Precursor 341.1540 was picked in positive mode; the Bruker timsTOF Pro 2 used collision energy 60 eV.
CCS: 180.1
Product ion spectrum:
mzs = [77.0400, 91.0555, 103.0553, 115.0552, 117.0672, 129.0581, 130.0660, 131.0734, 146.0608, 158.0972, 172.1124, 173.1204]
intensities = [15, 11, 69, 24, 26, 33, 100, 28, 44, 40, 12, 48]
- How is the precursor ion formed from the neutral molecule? [M+H]+
- Deduce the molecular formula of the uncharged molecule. C16H24N2O4S
- Output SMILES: COC(C)(C)C(=O)N1CCc2c(cccc2S(=O)(=O)N(C)C)C1
- Common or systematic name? 2-(2-methoxy-2-methylpropanoyl)-N,N-dimethyl-1,2,3,4-tetrahydroisoquinoline-5-sulfonamide
